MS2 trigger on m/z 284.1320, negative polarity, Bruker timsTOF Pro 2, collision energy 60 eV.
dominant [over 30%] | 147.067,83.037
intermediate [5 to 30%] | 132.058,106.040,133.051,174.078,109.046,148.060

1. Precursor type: [M-H]-
2. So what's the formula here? C15H16FN5
3. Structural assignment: Cc1cc(NC(C)Cc2ccc(F)cc2)n2ncnc2n1
